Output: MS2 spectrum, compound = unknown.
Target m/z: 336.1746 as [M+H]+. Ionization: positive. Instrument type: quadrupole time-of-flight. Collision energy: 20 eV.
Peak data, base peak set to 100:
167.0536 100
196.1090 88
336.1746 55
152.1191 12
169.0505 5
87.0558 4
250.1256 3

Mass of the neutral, [M+H]+ basis: 336.1746 - 1.0073 = 335.1673 Da
Taking C17H25N3O2S from the 36 candidates at 10 ppm (+1.7 ppm error, RDBE 7).
Consistent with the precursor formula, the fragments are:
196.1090 C9H14N3O2+, loss of C8H12S
167.0536 C9H11OS+, loss of C8H15N3O
152.1191 C8H14N3+, loss of C9H12O2S
87.0558 C3H7N2O+, loss of C14H19NOS
Pieces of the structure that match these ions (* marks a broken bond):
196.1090 *C(=O)N1CCC(N2CCNC2=O)CC1
167.0536 *C(=O)c1ccc(CC(C)C)s1
87.0558 *N1CCNC1=O
Verdict: CC(C)Cc1ccc(C(=O)N2CCC(N3CCNC3=O)CC2)s1 (formula C17H25N3O2S).
